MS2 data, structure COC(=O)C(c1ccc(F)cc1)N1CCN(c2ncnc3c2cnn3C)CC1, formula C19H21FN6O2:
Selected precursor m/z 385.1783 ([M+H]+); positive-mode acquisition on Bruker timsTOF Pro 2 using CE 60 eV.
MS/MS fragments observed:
95.0295 10 C6H4F+
109.0451 56 C7H6F+
123.0242 14 C7H4FO+
133.0512 16 C6H5N4+
139.0559 100 C8H8FO+
150.0780 20
176.0937 19
202.1093 12 C10H12N5+
